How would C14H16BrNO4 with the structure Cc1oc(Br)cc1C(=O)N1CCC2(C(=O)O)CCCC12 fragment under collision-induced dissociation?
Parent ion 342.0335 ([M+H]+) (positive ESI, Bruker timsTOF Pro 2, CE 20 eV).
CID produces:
strong (>30%): 342.034 296.028 186.939
medium (5-30%): 324.024 138.092 110.097
